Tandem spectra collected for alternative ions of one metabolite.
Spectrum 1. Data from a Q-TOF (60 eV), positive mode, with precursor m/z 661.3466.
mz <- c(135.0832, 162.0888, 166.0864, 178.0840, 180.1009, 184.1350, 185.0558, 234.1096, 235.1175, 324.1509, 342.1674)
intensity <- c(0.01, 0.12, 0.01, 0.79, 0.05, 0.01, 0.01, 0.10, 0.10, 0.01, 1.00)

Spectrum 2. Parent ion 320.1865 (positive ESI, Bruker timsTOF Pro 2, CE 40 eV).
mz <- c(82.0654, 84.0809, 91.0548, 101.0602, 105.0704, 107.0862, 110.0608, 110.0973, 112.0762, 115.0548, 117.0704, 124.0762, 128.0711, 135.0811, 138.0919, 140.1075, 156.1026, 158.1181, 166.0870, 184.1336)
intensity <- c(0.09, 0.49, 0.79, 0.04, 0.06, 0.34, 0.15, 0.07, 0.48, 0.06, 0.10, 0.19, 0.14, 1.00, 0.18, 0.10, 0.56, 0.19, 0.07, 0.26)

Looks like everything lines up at 319.1787 from 661.3466 as [2M+Na]+, 319.1792 from 320.1865 as [M+H]+ neutral.
Based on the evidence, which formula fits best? C18H25NO4
Major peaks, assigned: from the [2M+Na]+ precursor, 342.1674 C18H25NNaO4+, 234.1096 C11H17NNaO3+, 180.1009 C10H14NO2+, 178.0840 C8H13NNaO2+, 162.0888 C8H13NNaO+
Annotated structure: CCOC(=O)C1CCCN(C(=O)C(C)Oc2cccc(C)c2)C1
